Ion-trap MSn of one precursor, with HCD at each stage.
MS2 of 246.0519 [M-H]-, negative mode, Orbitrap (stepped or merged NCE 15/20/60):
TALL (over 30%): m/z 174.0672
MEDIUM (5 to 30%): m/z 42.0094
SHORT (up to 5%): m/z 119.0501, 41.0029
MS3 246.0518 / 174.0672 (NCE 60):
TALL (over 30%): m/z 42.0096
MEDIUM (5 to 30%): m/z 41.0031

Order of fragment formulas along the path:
C11H8N3O4-, minus C2O3 gives C9H8N3O-
1. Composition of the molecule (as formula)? C11H9N3O4
2. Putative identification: HIV-1 Integrase Inhibitor
3. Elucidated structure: O=C(C=C(O)c1cccc(CN=[N+]=[N-])c1)C(=O)O
